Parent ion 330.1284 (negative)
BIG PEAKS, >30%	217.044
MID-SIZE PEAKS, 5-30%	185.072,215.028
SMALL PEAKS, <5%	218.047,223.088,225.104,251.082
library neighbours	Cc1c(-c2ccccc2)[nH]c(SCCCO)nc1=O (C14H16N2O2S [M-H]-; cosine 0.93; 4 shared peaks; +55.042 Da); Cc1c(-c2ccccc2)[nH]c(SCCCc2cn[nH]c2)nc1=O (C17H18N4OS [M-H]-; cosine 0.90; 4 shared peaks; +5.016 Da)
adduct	[M-H]-
formula	C17H21N3O2S
precursor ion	C17H20N3O2S-
smiles	Cc1c(-c2ccccc2)[nH]c(SCCCC(=O)N(C)C)nc1=O
instrument	Bruker timsTOF Pro 2
collision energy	40 eV
ccs	184.0
